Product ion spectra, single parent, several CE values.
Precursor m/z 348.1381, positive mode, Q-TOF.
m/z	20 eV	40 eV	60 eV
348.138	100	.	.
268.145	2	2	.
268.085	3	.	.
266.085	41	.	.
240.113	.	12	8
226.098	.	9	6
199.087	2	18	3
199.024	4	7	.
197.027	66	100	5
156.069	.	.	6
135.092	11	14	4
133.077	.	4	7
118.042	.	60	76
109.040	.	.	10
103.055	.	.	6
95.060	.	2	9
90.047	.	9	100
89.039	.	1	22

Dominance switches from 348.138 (C17H22N3O3S+) to 90.047 (C7H6+) across the collision energy range.
adduct	[M+H]+
fragments	266.085 C13H16NO3S+, 240.113 C14H14N3O+, 197.027 C9H9O3S+, 135.092 C8H11N2+, 90.047 C7H6+, 89.039 C7H5+
formula	C17H21N3O3S
smiles	Cn1cc(C2CCCN2C(=O)c2cccc(CS(C)(=O)=O)c2)cn1
